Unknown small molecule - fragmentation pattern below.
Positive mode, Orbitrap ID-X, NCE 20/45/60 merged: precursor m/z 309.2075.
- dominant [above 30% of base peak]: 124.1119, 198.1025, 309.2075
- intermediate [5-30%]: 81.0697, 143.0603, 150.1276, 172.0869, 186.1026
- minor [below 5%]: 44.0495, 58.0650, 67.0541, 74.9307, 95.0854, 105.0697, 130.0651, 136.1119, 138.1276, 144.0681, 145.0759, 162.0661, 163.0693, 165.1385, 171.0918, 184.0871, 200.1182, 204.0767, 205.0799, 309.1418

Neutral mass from [M+H]+: 309.2075 - 1.0073 = 308.2002 Da.
5 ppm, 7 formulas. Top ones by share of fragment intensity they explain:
C19H24N4 +0.4 ppm, 96%
C9H22F2N10 +1.7 ppm, 84%
C11H28N6O2S +2.5 ppm, 36%
C16H25FN4O -3.3 ppm, 48%
C19H24N4 was retained as the molecular formula: +0.4 ppm, RDBE 10, best fragment agreement.
Annotated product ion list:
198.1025 C12H12N3+, loss of C7H13N
186.1026 C11H12N3+, loss of C8H13N
172.0869 C10H10N3+, loss of C9H15N
150.1276 C10H16N+, loss of C9H9N3
143.0603 C9H7N2+, loss of C10H18N2
124.1119 C8H14N+, loss of C11H11N3
95.0854 C7H11+, loss of C12H14N4
81.0697 C6H9+, loss of C13H16N4
58.0650 C3H8N+, loss of C16H17N3
This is 1-methyl-4-(3-{octahydrocyclopenta[c]pyrrol-2-yl}azetidin-1-yl)phthalazine (C19H24N4): n1nc(N2CC(N3CC4CCCC4C3)C2)c2ccccc2c1C
